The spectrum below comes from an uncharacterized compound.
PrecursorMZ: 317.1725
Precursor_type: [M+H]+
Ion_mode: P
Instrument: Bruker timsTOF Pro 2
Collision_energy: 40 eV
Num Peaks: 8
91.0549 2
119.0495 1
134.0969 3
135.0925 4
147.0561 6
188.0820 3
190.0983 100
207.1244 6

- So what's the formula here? C15H20N6O2
- Inferred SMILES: N1(Cc2noc(C3CC3)n2)CCCC(c2cc(C(N)=O)[nH]n2)C1
